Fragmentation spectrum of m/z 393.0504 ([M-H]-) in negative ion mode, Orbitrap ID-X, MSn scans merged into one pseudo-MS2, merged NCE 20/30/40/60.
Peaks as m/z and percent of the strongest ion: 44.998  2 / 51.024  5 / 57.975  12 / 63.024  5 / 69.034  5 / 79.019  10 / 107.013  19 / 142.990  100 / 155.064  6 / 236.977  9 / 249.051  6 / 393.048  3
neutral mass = 394.0576
precursor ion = C18H18ClN2O2S2-
fragments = 236.977 C11H6ClO2S-, 107.013 C6H3O2-, 79.019 C5H3O-, 63.024 C5H3-, 57.975 CNS-, 51.024 C4H3-
formula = C18H19ClN2O2S2
rdbe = 10
groups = phenol, benzene ring, thiophene, aryl chloride
smiles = CC1(C)CC2(CC(c3cccs3)c3cc(Cl)c(O)cc3O2)NC(=S)N1
